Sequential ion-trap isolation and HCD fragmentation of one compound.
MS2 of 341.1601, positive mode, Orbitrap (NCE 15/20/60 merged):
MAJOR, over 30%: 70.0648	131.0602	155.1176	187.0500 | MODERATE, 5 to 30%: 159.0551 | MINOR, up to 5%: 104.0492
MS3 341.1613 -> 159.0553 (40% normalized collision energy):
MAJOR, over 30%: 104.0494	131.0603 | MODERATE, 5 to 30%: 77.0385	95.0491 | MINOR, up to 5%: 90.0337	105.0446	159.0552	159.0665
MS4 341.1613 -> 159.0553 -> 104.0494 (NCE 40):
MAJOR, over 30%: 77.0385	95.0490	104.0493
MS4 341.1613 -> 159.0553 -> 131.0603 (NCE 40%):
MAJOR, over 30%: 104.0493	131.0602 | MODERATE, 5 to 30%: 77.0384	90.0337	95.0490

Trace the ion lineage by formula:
C18H21N4O3+ -(C9H14N2O2)-> C9H7N2O+ -(C2HNO)-> C7H6N+
C18H21N4O3+ -(C9H14N2O2)-> C9H7N2O+ -(CO)-> C8H7N2+
Question: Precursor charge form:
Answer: [M+H]+
Question: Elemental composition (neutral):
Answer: C18H20N4O3
Question: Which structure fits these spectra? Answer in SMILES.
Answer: O=C(NC1CC1)C1CCCN1C(=O)Cn1c(=O)cnc2ccccc21
